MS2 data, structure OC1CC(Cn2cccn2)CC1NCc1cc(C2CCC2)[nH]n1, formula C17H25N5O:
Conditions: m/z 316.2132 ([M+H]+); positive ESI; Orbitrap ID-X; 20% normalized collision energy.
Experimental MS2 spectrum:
m/e	RelativeIntensity	Ion
69.0446	16	C3H5N2+
135.0916	20	C8H11N2+
147.0917	16	C9H11N2+
165.1023	13	C9H13N2O+
182.1289	62	C9H16N3O+
248.1759	21	C14H22N3O+
298.2030	50	C17H24N5+
316.2130	100	C17H26N5O+
